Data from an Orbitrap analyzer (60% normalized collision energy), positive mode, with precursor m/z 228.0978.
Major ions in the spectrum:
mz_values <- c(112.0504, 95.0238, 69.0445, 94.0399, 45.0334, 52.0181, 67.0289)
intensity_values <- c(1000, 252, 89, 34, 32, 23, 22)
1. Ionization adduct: [M+H]+
2. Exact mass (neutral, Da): 227.0906
3. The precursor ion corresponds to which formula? C9H14N3O4+
4. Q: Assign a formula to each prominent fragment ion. 112.0504 C4H6N3O+; 95.0238 C4H3N2O+; 69.0445 C3H5N2+
5. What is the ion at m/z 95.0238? C4H3N2O+
6. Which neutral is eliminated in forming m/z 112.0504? C5H8O3
7. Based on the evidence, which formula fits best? C9H13N3O4
8. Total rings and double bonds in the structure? 5
9. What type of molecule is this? Pyrimidine 2-deoxyribonucleosides
10. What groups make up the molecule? alcohol; pyrimidine
11. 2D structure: Nc1ccn(C2CC(O)C(CO)O2)c(=O)n1
